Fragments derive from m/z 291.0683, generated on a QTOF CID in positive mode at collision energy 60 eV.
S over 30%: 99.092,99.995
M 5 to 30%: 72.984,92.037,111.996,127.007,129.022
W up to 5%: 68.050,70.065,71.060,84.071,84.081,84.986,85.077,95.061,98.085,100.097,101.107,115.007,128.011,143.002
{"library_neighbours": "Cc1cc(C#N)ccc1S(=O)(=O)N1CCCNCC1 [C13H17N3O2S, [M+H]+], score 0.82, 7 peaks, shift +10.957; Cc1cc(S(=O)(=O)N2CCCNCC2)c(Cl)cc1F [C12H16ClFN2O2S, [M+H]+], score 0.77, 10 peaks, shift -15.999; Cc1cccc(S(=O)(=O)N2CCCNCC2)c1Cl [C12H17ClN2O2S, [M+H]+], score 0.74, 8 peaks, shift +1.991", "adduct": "[M+H]+", "formula": "C10H15ClN4O2S", "fragments": "99.092 C5H11N2+; 92.037 C5H4N2+; 85.077 C4H9N2+; 70.065 C4H8N+", "rdbe": "5", "groups": "secondary amine, sulfonamide, pyridine, aryl chloride", "name": "5-chloro-3-(1,4-diazepane-1-sulfonyl)pyridin-2-amine", "smiles": "Nc1ncc(Cl)cc1S(=O)(=O)N1CCCNCC1"}
